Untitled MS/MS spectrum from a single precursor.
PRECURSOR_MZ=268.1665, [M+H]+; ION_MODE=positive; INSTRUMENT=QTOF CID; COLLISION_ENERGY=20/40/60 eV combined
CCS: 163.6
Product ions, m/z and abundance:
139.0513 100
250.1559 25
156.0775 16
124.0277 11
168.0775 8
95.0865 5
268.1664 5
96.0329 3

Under [M+H]+, neutral M equals 268.1665 - 1.0073 = 267.1592 Da.
Q: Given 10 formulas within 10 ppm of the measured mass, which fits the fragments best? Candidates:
C11H26NO4P -2.7 ppm, 97%
C13H21N3O3 +3.5 ppm, 100%
C8H22ClN7O +6.7 ppm, 97%
Tie-break: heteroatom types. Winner C13H21N3O3 (+3.5 ppm, RDBE 5); runner-up C11H26NO4P needs more element kinds.
The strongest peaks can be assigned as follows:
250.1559 C13H20N3O2+, loss of water (H2O)
168.0775 C7H10N3O2+, loss of C6H12O
156.0775 C6H10N3O2+, loss of C7H12O
139.0513 C6H7N2O2+, loss of C7H15NO
124.0277 C5H4N2O2+, loss of C8H18NO
Result: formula C13H21N3O3, SMILES COc1cc(C(=O)NCC2CCCCC2O)nn1C
